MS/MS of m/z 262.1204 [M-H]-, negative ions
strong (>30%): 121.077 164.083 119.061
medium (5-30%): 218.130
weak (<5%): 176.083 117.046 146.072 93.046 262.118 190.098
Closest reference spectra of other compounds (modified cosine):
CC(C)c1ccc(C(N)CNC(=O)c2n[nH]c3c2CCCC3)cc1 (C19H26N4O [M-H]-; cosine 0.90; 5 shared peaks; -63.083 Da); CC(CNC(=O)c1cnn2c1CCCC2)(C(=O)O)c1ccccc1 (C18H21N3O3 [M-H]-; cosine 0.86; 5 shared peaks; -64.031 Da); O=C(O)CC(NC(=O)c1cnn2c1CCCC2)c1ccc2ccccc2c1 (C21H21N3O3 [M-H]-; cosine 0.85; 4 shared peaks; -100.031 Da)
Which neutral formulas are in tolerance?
C10H18FN3O4 (-1.7 ppm), C13H17N3O3 (+2.6 ppm), C12H22ClNO3 (-4.4 ppm), C11H14FN7 (-6.8 ppm), C13H20ClF2N (+9.3 ppm); 11 CHNOPSFCl formulas within 10 ppm
Composition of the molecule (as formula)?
C13H17N3O3
Give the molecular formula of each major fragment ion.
218.130 C12H16N3O-, 176.083 C9H10N3O-, 164.083 C8H10N3O-, 121.077 C7H9N2-, 119.061 C7H7N2-
Identify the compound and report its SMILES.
O=C(O)C1CCN(C(=O)c2n[nH]c3c2CCCC3)C1
What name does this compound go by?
1-(4,5,6,7-tetrahydro-1H-indazole-3-carbonyl)pyrrolidine-3-carboxylic acid
Instrument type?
Bruker timsTOF Pro 2
Energy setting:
40 eV
